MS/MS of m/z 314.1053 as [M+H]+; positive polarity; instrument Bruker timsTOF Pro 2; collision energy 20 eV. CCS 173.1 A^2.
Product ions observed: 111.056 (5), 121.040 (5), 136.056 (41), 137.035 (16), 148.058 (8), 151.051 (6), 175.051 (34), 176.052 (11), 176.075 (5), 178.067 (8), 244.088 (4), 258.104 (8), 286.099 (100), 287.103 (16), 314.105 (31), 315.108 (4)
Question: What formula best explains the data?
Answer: C15H12FN5O2
Question: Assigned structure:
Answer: N(C(=O)c1nnn(-c2ccc(F)cc2)c1C)c1ncccc1O
